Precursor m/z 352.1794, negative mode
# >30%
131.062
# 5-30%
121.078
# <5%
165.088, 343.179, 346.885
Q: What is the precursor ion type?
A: [M+Cl]-
Q: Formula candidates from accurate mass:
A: C8H25F2N9O2 (+0.2 ppm), C18H27N3O2 (-1.0 ppm), C13H28ClN7 (+1.7 ppm), C11H24FN9O (+3.8 ppm), C17H32ClNO2 (-6.8 ppm); 11 CHNOPSFCl formulas within 10 ppm
Q: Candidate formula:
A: C18H27N3O2
Q: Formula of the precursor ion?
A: C18H27ClN3O2-
Q: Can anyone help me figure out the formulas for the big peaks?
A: 131.062 C8H7N2-
Q: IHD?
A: 7
Q: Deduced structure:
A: c1(NC(C)=O)ccc(C)cc1NCC(=O)NC1CCC(C)CC1
Q: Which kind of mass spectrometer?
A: Bruker timsTOF Pro 2
Q: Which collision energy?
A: 60 eV
Q: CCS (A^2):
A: 188.8
